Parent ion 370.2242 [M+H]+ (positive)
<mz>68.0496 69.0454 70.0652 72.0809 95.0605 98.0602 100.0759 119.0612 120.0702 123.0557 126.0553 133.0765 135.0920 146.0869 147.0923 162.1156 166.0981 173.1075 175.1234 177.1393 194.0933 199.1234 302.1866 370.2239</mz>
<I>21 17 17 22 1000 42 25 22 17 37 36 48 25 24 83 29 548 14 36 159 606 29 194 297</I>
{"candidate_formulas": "C20H27N5O2 (+1.2 ppm), C17H31N5O2S (-7.9 ppm), C18H37Cl2NO2 (-8.7 ppm); 34 CHNOPSFCl formulas within 10 ppm", "formula": "C20H27N5O2", "fragments": "302.1866 C17H24N3O2+, 194.0933 C9H12N3O2+, 177.1393 C11H17N2+, 166.0981 C8H12N3O+, 95.0605 C5H7N2+", "smiles": "c1ccc2c(c1)N(C)CC(C)CN2C(=O)CN(C)C(=O)C(C)n1cccn1", "instrument": "Bruker timsTOF Pro 2", "collision_energy": "20/40/60 eV combined", "ccs": "184.5"}
